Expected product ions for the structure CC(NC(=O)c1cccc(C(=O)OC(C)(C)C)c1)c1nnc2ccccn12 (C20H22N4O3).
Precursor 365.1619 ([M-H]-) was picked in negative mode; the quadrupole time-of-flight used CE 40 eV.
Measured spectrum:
118.0409|100
146.0611|10
265.1101|9
91.0300|9
187.0630|6
172.0383|6
190.0512|2
Ion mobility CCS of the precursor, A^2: 196.9
